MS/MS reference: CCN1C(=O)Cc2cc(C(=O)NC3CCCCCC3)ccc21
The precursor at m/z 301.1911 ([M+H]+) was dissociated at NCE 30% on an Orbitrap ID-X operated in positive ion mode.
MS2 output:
│ mass │ norm. int. │ ion │
│ 55.054 │ 7 │ C4H7+ │
│ 97.101 │ 6 │ C7H13+ │
│ 162.091 │ 17 │ C10H12NO+ │
│ 188.071 │ 47 │ C11H10NO2+ │
│ 205.097 │ 100 │ C11H13N2O2+ │
│ 301.191 │ 49 │ C18H25N2O2+ │
